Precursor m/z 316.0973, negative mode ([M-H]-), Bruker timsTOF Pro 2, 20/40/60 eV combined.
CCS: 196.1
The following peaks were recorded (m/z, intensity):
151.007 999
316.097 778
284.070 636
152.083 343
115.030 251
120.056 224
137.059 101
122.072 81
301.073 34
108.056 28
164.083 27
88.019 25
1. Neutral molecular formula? C15H16ClN5O
2. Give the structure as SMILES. COC1CC(c2nc(C)n[nH]2)N(c2ccc(C#N)c(Cl)c2)C1
